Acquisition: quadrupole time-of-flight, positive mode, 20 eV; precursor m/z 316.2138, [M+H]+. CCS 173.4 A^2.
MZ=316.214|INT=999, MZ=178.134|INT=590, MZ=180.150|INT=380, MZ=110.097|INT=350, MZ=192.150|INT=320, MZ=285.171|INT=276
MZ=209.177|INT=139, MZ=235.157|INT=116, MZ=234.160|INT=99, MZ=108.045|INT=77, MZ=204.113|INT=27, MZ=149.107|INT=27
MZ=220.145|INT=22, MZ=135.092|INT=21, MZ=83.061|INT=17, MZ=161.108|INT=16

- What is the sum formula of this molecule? C17H25N5O
- Key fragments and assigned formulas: 285.171 C16H21N4O+, 192.150 C11H18N3+, 180.150 C10H18N3+, 178.134 C10H16N3+, 110.097 C7H12N+
- Which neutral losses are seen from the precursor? CH5N (methylamine) to 285.171
- SMILES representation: Cc1cc[nH]c1C(=O)NCC1CCCN(C)C1c1ccnn1C
- Assigned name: 3-methyl-N-{[(2R,3S)-1-methyl-2-(1-methyl-1H-pyrazol-5-yl)piperidin-3-yl]methyl}-1H-pyrrole-2-carboxamide
